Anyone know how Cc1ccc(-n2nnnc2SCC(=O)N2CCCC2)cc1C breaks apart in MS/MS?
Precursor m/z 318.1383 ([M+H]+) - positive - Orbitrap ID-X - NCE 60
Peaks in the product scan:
strong (>30%): 98.0597 [C5H8NO+] 102.0369 [C4H8NS+]
medium (5-30%): 55.0540 [C4H7+] 70.0648 [C4H8N+] 112.0754 [C6H10NO+] 116.0526 [C5H10NS+] 144.0475 [C6H10NOS+] 147.0914
